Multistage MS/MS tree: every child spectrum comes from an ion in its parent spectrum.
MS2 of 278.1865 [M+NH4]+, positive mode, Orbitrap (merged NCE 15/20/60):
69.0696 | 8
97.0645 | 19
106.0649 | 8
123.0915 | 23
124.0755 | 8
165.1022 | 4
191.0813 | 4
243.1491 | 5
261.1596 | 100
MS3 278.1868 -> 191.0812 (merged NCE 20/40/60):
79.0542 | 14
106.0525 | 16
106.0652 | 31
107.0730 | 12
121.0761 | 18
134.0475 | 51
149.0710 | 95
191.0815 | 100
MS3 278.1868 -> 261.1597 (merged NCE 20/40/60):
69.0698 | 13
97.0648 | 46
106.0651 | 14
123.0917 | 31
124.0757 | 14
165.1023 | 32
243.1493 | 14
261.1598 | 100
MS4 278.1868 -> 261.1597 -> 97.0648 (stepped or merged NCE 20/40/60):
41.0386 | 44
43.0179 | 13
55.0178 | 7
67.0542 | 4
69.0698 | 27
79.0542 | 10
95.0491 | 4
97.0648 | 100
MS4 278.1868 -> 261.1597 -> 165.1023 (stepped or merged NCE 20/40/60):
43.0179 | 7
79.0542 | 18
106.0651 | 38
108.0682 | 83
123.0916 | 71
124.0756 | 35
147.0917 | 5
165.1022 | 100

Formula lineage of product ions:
C15H24N3O2+ -(C5H13N)-> C10H11N2O2+
C15H24N3O2+ -(H3N)-> C15H21N2O2+ -(C9H12N2O)-> C6H9O+
C15H24N3O2+ -(H3N)-> C15H21N2O2+ -(C6H8O)-> C9H13N2O+
{"formula": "C15H20N2O2", "smiles": "CC(=O)Nc1cccc(NC(=O)C2CC2(C)C)c1C"}
